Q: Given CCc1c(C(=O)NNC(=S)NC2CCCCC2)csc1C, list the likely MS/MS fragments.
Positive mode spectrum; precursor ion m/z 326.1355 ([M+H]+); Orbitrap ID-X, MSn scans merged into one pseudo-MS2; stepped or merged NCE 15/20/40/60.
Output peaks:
59.024 ... 11 CH3N2O+
91.054 ... 12
97.010 ... 25 C5H5S+
99.026 ... 48 C5H7S+
125.042 ... 21 C7H9S+
127.057 ... 100 C7H11S+
153.037 ... 38 C8H9OS+
185.074 ... 66 C8H13N2OS+
